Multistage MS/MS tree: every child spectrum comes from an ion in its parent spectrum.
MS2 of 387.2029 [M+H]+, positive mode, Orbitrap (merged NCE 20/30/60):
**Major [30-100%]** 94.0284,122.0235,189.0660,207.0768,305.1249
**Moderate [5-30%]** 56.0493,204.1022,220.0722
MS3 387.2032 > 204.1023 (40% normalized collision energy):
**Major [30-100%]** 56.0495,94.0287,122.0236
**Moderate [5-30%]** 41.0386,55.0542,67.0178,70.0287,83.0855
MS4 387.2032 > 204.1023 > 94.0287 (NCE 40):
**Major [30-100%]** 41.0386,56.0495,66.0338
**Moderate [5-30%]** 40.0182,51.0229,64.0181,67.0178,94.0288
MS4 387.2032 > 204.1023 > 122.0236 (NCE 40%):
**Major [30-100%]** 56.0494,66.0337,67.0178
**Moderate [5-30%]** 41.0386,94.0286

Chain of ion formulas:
C20H27N4O4+ -(C8H13N3O2)-> C12H14NO2+ -(C7H10O)-> C5H4NO+
C20H27N4O4+ -(C8H13N3O2)-> C12H14NO2+ -(C6H10)-> C6H4NO2+
FORMULA	C20H26N4O4
SMILES	n1nc(CC)oc1C1CC(O)CN1C(=O)c1ccnc(OC2CCCCC2)c1
